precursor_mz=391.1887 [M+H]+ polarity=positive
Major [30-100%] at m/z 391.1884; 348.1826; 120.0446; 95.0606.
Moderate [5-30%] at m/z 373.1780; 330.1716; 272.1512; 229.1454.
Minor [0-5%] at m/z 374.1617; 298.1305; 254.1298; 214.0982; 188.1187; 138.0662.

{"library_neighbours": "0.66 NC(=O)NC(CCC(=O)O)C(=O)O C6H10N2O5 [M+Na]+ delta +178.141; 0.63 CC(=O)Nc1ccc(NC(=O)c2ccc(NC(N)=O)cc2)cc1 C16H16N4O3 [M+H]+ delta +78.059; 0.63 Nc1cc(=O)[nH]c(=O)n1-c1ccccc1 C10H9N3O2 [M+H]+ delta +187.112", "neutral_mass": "390.1804", "formula": "C21H22N6O2", "precursor_ion": "C21H23N6O2+", "groups": "amide, aniline nitrogen, urea, benzene ring, imidazole", "smiles": "Cn1ccnc1CNc1ccc(C(=O)Nc2ccc3c(c2)N(C(N)=O)CC3)cc1", "instrument": "Bruker timsTOF Pro 2", "collision_energy": "20 eV", "ccs": "189.4"}
